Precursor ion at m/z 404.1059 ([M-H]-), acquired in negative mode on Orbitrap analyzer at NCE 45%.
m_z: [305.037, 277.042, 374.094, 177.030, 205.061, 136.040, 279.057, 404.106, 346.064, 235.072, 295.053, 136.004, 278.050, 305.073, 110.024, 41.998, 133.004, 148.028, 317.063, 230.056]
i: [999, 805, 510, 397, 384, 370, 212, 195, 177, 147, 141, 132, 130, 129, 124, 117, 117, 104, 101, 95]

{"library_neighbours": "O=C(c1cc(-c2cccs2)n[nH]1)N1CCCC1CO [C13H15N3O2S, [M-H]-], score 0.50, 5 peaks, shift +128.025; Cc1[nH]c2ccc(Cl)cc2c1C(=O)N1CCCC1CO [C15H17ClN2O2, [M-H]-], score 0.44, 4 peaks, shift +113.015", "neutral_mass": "405.1136", "formula": "C19H17F2N3O5", "fragments": "374.094 C18H14F2N3O4-, 235.072 C11H11N2O4-, 205.061 C10H9N2O3-, 177.030 C8H5N2O3-, 136.040 C7H6NO2-", "neutral_losses": "CH2O (formaldehyde) to 374.094", "class": "Organoheterocyclic compounds > Pyridines and derivatives > Pyridinecarboxylic acids and derivatives", "groups": "amide; lactam; benzene ring; pyridine; aryl fluoride", "smiles": "CC1COC2Cn3cc(C(=O)NCc4ccc(F)cc4F)c(=O)c(O)c3C(=O)N12", "name": "Cabotegravir"}
